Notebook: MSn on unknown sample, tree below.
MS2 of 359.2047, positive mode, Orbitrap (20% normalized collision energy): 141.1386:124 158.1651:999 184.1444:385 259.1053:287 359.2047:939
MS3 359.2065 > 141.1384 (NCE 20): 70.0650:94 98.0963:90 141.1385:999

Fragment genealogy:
C17H26F3N4O+ -(C9H9F3N2O)-> C8H17N2+
Adduct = [M+H]+
Formula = C17H25F3N4O
Smiles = CN1CCN(CC(C)NC(=O)NCc2cccc(C(F)(F)F)c2)CC1
